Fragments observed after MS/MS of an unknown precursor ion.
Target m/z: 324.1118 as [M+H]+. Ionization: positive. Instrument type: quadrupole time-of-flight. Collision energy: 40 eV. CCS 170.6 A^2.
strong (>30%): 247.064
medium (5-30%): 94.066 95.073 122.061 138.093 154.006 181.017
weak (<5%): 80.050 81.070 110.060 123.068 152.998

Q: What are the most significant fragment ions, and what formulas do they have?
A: 247.064 C13H12ClN2O+; 181.017 C8H6ClN2O+; 154.006 C7H5ClNO+; 138.093 C8H12NO+; 122.061 C7H8NO+; 110.060 C6H8NO+; 95.073 C6H9N+; 94.066 C6H8N+
Q: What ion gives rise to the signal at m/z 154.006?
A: C7H5ClNO+
Q: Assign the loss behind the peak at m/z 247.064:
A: C2H7NO2
Q: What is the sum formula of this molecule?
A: C15H18ClN3O3
Q: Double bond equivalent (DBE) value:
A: 8
Q: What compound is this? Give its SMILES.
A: CNC(=O)CC1(O)CCCN(c2noc3ccc(Cl)cc23)C1
Q: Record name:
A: 2-[1-(5-chloro-1,2-benzoxazol-3-yl)-3-hydroxypiperidin-3-yl]-N-methylacetamide
